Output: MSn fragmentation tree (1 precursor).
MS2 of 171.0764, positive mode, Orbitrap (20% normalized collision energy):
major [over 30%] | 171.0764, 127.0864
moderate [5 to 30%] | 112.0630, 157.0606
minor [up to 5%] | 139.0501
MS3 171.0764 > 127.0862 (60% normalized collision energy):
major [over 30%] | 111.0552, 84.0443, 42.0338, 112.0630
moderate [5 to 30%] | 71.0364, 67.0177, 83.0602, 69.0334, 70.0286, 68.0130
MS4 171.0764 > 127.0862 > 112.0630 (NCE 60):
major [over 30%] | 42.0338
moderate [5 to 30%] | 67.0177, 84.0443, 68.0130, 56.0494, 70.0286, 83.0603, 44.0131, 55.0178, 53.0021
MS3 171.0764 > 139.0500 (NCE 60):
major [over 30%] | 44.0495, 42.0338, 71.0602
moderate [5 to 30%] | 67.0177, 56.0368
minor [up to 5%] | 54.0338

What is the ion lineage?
C7H11N2O3+ -(CO2)-> C6H11N2O+ -(CH3)-> C5H8N2O+
C7H11N2O3+ -(CH4O)-> C6H7N2O2+
ADDUCT	[M+H]+
FORMULA	C7H10N2O3
SMILES	COc1c(C(=O)O)c(C)nn1C
